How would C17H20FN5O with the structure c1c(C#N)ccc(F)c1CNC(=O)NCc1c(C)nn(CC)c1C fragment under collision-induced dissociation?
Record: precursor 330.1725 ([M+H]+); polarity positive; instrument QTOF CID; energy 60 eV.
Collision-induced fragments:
INTENSE (> 30 %): 109.0764 [C6H9N2+] | MODERATE (5–30 %): 68.0498, 70.0656, 97.0766 [C5H9N2+], 98.0834, 125.1077 [C7H13N2+], 137.1080, 180.1132 [C9H14N3O+]
CCS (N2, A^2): 169.4
